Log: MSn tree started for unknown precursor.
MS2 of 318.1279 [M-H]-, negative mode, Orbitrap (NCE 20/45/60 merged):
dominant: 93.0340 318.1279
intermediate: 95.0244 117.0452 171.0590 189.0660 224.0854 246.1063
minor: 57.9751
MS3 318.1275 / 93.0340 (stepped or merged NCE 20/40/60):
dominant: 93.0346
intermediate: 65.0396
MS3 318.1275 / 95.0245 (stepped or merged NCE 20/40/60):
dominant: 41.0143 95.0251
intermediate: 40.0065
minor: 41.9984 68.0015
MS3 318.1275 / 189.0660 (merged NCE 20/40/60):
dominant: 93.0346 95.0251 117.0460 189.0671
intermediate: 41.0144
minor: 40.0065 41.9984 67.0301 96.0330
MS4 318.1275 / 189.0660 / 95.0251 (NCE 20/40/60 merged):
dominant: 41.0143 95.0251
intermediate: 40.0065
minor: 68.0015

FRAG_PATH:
C16H20N3O2S-, minus C10H15N3OS gives C6H5O-
1. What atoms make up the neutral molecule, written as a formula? C16H21N3O2S
2. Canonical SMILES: CC(Oc1ccccc1)C(=O)Nc1nnc(CC(C)(C)C)s1
